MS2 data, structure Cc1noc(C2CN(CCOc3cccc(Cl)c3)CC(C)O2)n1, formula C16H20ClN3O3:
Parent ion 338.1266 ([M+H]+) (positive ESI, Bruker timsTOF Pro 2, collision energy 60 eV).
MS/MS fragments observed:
82.0656:19[C5H8N+] 83.0246:12[C3H3N2O+] 84.0813:17[C5H10N+] 91.0551:100[C7H7+] 98.0969:12[C6H12N+] 111.0002:52[C6H4Cl+] 119.0499:14[C8H7O+] 120.0580:38 125.0160:15[C7H6Cl+] 126.0924:9[C7H12NO+] 127.0324:13[C7H8Cl+] 155.0265:20[C8H8ClO+]
